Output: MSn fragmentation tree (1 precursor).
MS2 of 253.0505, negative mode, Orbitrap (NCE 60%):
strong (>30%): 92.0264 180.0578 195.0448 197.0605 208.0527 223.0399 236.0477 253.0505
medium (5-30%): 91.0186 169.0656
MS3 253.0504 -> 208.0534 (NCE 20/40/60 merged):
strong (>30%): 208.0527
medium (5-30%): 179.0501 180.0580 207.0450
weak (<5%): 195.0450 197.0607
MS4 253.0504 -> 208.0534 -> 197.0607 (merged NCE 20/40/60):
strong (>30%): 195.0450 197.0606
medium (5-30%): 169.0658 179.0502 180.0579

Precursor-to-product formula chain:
C15H9O4- -(CHO2)-> C14H8O2-
Adduct	[M-H]-
Formula	C15H10O4
Class	Phenylpropanoids and polyketides > Flavonoids
Np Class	Shikimates and Phenylpropanoids > Flavonoids
Smiles	c1ccccc1-c1oc2cc(O)ccc2c(=O)c1O
Name	3,7-dihydroxyflavone
Reported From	Zuccagnia punctata
